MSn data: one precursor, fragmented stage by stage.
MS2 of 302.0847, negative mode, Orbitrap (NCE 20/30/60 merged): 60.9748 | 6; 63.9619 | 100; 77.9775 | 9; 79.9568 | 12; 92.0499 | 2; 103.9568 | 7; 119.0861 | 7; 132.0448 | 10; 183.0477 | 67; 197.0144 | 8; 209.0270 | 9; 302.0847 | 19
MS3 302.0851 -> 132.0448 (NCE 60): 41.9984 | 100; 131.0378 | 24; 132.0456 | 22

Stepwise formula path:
C16H16NO3S- -(C8H10O2S)-> C8H6NO-
adduct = [M-H]-
formula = C16H17NO3S
smiles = Cc1ccc(CS(=O)(=O)CC(=O)Nc2ccccc2)cc1
